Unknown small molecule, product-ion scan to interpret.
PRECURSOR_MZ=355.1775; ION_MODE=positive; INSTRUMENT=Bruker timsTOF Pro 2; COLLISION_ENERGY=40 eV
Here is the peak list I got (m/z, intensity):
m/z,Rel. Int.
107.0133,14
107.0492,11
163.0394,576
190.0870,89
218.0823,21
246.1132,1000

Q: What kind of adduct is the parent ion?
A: [M+H]+
Q: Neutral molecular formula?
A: C19H22N4O3
Q: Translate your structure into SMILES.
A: O=C(c1cccc2c1OCCO2)N1CCCC1Cn1cc(C2CC2)nn1
